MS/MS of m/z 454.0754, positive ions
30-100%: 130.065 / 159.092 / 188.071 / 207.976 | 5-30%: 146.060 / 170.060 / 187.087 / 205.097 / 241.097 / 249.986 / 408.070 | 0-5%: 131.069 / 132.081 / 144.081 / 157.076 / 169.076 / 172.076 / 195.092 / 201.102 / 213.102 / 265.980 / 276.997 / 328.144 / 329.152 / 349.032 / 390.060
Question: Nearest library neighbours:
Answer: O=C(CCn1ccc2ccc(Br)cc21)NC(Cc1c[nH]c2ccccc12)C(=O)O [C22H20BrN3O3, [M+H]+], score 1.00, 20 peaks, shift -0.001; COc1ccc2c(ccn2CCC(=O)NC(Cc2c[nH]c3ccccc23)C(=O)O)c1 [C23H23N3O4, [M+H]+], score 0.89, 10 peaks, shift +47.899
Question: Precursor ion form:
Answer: [M+H]+
Question: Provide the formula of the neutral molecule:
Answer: C22H20BrN3O3
Question: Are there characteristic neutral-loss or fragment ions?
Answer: 159.092 = tryptophan immonium, 130.065 = indolylmethyl (quinolinium)
Question: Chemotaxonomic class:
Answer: Organic acids and derivatives / Carboxylic acids and derivatives
Question: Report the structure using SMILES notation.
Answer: C(c1c[nH]c2ccccc12)C(NC(=O)CCn1ccc2c(Br)cccc21)C(=O)O
Question: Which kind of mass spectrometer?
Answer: Orbitrap ID-X
Question: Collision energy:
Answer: NCE 30
